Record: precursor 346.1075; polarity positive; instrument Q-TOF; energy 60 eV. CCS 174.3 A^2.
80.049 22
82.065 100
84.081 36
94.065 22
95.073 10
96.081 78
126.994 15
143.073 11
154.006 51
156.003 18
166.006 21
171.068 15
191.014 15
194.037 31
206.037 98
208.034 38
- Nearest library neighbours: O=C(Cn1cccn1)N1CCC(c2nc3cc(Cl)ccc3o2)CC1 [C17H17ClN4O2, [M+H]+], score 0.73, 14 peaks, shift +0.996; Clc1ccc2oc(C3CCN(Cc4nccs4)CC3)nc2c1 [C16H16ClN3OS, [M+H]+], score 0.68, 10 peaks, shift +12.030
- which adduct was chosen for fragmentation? [M+H]+
- Deduce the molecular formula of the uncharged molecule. C16H16ClN5O2
- Product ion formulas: 206.037 C11H9ClNO+; 96.081 C6H10N+; 82.065 C5H8N+
- Give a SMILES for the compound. n1cnn(CC(=O)N2CCC(c3nc4cc(Cl)ccc4o3)CC2)c1
